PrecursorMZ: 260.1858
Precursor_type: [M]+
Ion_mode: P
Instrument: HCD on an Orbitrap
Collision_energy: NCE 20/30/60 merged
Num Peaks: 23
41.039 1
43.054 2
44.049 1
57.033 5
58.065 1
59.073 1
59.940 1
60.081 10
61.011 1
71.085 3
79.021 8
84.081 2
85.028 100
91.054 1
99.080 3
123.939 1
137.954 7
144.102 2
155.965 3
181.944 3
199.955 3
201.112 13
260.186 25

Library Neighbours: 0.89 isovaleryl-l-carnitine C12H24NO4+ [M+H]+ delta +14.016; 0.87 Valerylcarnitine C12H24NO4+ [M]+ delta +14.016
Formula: C13H26NO4+
Fragments: 201.112 C10H17O4+; 85.028 C4H5O2+; 60.081 C3H10N+; 57.033 C3H5O+
Diagnostic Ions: 85.028 = acylcarnitine marker, 60.081 = protonated trimethylamine
Class: Lipids and lipid-like molecules > Fatty Acyls > Fatty acid esters
Np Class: Fatty acids / Fatty esters
Name: (R)-3-CARBOXY-2-(HEXANOYLOXY)-N,N,N-TRIMETHYLPROPAN-1-AMINIUM
Smiles: CCCCCC(=O)OC(CC(=O)O)C[N+](C)(C)C
Reported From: Homo sapiens
